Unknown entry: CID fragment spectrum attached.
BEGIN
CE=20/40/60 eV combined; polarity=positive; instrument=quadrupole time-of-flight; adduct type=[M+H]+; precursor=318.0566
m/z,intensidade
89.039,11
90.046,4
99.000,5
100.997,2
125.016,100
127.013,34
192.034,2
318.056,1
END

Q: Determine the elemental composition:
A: C13H16ClNO4S
Q: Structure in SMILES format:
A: C1CN(CC(=O)OCc2ccccc2Cl)CCS1(=O)=O
